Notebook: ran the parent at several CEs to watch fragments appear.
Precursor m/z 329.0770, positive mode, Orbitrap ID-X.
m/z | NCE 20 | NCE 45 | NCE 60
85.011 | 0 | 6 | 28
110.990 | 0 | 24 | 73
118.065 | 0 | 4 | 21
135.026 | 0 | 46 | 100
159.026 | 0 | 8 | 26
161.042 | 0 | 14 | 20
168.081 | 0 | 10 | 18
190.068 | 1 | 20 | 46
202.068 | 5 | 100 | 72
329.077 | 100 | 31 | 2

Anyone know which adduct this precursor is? [M+H]+. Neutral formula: C17H16N2OS2. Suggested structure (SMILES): c1(-c2ccccc2C)nc(C)c(CNC(=O)c2ccsc2)s1.
